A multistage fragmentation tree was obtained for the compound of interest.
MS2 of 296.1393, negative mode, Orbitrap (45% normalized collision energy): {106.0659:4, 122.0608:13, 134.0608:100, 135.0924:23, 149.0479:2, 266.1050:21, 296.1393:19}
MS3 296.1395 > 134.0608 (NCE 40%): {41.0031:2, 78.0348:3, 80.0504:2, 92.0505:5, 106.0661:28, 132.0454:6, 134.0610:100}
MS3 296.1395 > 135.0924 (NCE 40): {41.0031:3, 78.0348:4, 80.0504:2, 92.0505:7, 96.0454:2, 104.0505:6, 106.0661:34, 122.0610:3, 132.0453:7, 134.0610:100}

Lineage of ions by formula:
C17H18N3O2- -(C9H10N2O)-> C8H8NO-
C17H18N3O2- -(C9H7NO2)-> C8H11N2-
Q: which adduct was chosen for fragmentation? [M-H]-. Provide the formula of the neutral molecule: C17H19N3O2. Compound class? Benzene and substituted derivatives / Anilides. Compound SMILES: c12c(C(=O)Nc3ccc(CNC)cc3)c[nH]c1CCCC2=O.
